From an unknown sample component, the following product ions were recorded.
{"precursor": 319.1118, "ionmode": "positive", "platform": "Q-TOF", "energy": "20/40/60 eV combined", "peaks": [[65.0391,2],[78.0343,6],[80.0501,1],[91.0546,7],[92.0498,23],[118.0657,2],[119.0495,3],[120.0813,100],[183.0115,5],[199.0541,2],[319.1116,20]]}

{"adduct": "[M+H]+", "diagnostic_ions": "91.0546 = benzyl/tropylium", "formula": "C16H18N2O3S", "name": "N-[(1R)-1-(pyridin-2-yl)propyl]-2,3-dihydro-1-benzofuran-7-sulfonamide", "smiles": "CCC(NS(=O)(=O)c1cccc2c1OCC2)c1ccccn1"}
